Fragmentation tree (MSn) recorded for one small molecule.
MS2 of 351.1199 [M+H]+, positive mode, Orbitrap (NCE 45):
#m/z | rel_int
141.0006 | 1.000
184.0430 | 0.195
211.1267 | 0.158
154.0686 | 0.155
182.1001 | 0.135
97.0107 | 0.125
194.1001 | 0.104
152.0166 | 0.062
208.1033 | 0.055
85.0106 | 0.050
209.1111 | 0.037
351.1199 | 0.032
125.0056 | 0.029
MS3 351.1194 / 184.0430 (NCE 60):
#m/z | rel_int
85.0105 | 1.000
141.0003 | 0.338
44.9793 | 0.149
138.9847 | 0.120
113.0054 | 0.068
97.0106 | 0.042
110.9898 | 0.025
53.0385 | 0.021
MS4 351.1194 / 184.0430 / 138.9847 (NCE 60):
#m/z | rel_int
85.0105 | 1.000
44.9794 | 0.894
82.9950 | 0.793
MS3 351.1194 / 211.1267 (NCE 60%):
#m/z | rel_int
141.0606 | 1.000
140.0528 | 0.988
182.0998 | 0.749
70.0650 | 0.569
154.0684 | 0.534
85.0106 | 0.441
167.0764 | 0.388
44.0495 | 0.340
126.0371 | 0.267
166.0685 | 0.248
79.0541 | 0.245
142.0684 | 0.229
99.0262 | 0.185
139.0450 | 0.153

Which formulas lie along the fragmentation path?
C17H23N2O2S2+, minus C9H13NS gives C8H10NO2S+, minus C2H7N gives C6H3O2S+
C17H23N2O2S2+, minus C6H4O2S gives C11H19N2S+
Elemental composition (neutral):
C17H22N2O2S2
Identify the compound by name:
3-({3-[4-(propan-2-yl)-1,3-thiazol-2-yl]piperidin-1-yl}methyl)thiophene-2-carboxylic acid
Deduced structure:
CC(C)c1csc(C2CCCN(Cc3ccsc3C(=O)O)C2)n1
